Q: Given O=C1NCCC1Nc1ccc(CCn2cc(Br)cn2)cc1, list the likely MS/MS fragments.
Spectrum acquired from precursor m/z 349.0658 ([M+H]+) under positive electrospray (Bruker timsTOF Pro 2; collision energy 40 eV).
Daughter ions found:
Intense: 146.097,203.119 | Moderate: 119.073 | Faint: 119.086
